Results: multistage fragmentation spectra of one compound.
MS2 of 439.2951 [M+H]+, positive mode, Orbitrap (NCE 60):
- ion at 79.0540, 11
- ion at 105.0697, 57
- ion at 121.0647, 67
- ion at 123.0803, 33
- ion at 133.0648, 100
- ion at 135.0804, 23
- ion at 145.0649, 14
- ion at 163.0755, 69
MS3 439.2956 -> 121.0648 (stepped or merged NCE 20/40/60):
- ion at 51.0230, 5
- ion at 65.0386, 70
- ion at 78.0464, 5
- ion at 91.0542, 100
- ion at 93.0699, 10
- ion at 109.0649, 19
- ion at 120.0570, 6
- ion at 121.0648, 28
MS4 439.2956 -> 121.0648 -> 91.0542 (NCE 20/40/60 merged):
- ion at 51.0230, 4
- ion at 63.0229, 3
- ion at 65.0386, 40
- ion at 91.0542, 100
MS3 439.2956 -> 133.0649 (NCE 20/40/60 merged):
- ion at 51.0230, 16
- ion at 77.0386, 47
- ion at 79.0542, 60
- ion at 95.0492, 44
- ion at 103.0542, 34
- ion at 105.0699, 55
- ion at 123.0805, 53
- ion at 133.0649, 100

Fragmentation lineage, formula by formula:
C27H39N2O3+ -(C19H30N2O2)-> C8H9O+ -(CH2O)-> C7H7+
C27H39N2O3+ -(C18H30N2O2)-> C9H9O+
Question: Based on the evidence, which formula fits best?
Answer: C27H38N2O3
Question: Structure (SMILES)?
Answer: CCCC(N(NC(=O)c1cccc(OC)c1CC)C(=O)c1cc(C)cc(C)c1)C(C)(C)C
Question: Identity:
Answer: Veledimex
